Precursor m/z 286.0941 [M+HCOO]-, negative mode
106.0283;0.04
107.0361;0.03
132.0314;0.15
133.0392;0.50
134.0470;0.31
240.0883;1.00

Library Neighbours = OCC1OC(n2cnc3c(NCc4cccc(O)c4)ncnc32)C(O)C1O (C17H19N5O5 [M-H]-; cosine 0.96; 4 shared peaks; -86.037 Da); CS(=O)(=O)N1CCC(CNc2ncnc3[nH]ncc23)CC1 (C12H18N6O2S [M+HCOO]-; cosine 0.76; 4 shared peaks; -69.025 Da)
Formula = C12H11N5O
Fragments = 240.0883 C12H10N5O-; 134.0470 C5H4N5-; 133.0392 C5H3N5-; 132.0314 C5H2N5-
Neutral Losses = CH2O2 (formic acid from the adduct) to 240.0883
Rdbe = 10
Smiles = Oc1cccc(CNc2ncnc3nc[nH]c23)c1
Instrument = Orbitrap ID-X, MSn scans merged into one pseudo-MS2
Collision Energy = NCE 15/20/40/60 merged
